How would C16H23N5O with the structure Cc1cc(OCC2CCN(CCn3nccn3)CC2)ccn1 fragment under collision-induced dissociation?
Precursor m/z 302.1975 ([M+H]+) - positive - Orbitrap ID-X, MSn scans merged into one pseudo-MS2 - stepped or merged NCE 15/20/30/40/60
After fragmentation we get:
MZ=193.1447|INT=100
MZ=124.1118|INT=20
MZ=164.1182|INT=12
MZ=96.0554|INT=8
MZ=302.1979|INT=7
MZ=96.0805|INT=4
MZ=95.0728|INT=4
MZ=82.0650|INT=4
MZ=70.0398|INT=3
MZ=69.0696|INT=3
